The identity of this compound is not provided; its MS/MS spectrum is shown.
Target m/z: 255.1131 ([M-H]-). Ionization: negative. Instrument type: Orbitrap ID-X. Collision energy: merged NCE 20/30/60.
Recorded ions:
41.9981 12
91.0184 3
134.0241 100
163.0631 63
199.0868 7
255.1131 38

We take [M-H]-, so the intact neutral weighs 255.1131 + 1.0073 = 256.1204 Da.
5 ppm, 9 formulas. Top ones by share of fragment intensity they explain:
C7H20N4O4S -0.6 ppm, 6%
C8H13FN8O +2.9 ppm, 12%
C15H16N2O2 -3.1 ppm, 100%
C6H18FN6O2P -3.6 ppm, 98%
C7H18ClFN6O -4.3 ppm, 10%
Tie-break: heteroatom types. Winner C15H16N2O2 (-3.1 ppm, RDBE 9); runner-up C6H18FN6O2P needs more element kinds.
Product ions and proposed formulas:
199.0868 C12H11N2O-, loss of C3H4O
163.0631 C9H9NO2-, loss of C6H6N
134.0241 C7H4NO2-, loss of C8H11N
91.0184 C6H3O-, loss of C9H12N2O
41.9981 CNO-, loss of C14H15NO; cyanate
For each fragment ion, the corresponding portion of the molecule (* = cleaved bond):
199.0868 *Nc1cccc(OCc2cccnc2)c1
163.0631 *Oc1cccc(NC(=O)CC)c1
134.0241 *Oc1cccc(NC(*)=O)c1
91.0184 *Oc1cccc(*)c1
Candidate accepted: CCC(=O)Nc1cccc(OCc2cccnc2)c1, C15H16N2O2.
